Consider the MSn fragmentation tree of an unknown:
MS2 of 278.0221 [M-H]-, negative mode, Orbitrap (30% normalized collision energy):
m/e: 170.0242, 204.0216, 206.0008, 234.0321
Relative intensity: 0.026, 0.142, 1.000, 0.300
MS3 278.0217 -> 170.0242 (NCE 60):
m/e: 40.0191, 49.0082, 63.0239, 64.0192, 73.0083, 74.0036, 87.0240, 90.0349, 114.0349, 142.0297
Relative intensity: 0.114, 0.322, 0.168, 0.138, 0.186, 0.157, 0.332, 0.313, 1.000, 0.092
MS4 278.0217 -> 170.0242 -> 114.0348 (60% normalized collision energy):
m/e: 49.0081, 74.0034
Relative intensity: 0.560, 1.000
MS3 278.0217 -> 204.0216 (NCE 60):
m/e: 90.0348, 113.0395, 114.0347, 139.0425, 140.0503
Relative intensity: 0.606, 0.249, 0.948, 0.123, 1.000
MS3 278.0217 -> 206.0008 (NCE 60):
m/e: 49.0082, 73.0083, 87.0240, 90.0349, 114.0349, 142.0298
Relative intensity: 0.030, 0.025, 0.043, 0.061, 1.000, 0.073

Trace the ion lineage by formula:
C13H9ClNO4- -(C3H5ClO2)-> C10H4NO2- -(C2O2)-> C8H4N-
C13H9ClNO4- -(C2H2O3)-> C11H7ClNO-
C13H9ClNO4- -(C3H4O2)-> C10H5ClNO2-
- Write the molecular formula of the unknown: C13H10ClNO4
- Enter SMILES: O=C(O)c1c[nH]cc1-c1cc(Cl)c2c(c1)OCCO2
